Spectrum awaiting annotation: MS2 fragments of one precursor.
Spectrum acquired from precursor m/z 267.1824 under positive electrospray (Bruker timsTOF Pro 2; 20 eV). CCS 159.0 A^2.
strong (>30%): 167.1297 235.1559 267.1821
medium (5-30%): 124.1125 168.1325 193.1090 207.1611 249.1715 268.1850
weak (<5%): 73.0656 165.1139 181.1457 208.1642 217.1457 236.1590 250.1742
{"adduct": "[M+H]+", "neutral_losses": "H2O (water) to 249.1715; CH4O (methanol) to 235.1559", "formula": "C13H22N4O2", "smiles": "CCC(OC)C(=O)N1CCC(c2nncn2C)CC1"}
